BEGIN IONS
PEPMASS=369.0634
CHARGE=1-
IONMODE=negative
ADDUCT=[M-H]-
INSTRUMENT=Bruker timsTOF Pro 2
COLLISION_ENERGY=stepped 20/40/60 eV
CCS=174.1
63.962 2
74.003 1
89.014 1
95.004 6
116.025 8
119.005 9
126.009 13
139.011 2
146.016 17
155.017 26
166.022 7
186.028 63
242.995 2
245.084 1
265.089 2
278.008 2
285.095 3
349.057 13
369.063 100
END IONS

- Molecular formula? C15H13F3N4O2S
- Write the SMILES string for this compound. O=S(=O)(Cc1ccccc1)NCc1nnc2ccc(C(F)(F)F)cn12
